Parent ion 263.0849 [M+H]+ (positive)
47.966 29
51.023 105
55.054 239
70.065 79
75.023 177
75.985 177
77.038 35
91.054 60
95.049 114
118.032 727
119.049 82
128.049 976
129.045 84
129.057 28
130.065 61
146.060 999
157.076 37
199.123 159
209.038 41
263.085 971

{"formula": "C13H14N2O2S", "fragments": "128.049 C9H6N+, 118.032 C4H8NOS+, 55.054 C4H7+", "smiles": "O=S(=O)(c1ccc2ccccc2n1)N1CCCC1", "instrument": "Orbitrap ID-X, MSn scans merged into one pseudo-MS2", "collision_energy": "stepped or merged NCE 20/30/40/60"}
